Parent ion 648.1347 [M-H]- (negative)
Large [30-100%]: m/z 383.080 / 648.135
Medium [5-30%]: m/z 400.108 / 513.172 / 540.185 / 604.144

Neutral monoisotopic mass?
649.1443
Candidate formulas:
C33H27F3N3O4PS (+1.2 ppm), C26H31ClF6NO7P (-1.7 ppm), C28H29ClF5N3O5S (-2.6 ppm), C31H25F2N5O7S (-3.5 ppm); 537 CHNOPSFCl formulas within 5 ppm
Based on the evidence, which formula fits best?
C31H25F2N5O7S
Which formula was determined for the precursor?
C31H24F2N5O7S-
Annotated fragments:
604.144 C30H24F2N5O5S-, 400.108 C18H18N5O4S-
Substructures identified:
carboxylic acid; methoxy; aniline nitrogen; sulfonamide; benzene ring; pyridine; pyrimidine
Canonical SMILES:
COc1ncc(-c2ccc3c(Nc4cc(Oc5cc(F)cc(F)c5)cc(C(=O)O)c4)c(S(=O)(=O)NC4CC4)cnc3c2)c(OC)n1
Which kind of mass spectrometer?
Orbitrap ID-X
Collision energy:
NCE 20
